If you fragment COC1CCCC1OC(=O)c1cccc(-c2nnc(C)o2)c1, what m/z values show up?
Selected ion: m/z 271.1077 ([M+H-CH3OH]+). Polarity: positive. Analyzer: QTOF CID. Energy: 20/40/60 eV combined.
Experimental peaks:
{"mz_array": [271.1082, 205.0614, 187.0506, 163.0509, 162.0552, 159.0558, 149.0228, 121.0281, 118.0292, 103.0543, 102.0462, 90.0337, 67.0546], "intensity_array": [53, 84, 100, 12, 8, 23, 10, 9, 24, 5, 5, 51, 17]}
Collision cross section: 163.9
